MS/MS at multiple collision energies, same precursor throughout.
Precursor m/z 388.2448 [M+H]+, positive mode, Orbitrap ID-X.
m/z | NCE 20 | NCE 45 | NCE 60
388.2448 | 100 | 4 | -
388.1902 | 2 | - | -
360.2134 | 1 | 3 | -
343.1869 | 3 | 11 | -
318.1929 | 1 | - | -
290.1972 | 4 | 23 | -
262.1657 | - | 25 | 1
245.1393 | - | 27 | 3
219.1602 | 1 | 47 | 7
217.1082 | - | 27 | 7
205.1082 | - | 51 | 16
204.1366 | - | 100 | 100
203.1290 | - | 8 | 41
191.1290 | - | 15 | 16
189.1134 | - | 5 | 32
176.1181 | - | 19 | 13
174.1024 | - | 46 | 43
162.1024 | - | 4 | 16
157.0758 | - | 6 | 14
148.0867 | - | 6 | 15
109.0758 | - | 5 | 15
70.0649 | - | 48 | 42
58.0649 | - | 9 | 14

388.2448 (C19H30N7O2+) dominates at low energy and 204.1366 (C11H16N4+) at high energy.
Formula	C19H29N7O2
Smiles	CCc1noc(CN(C)C(=O)c2nc(C)c(C)c(N3CCC(N(C)C)C3)n2)n1
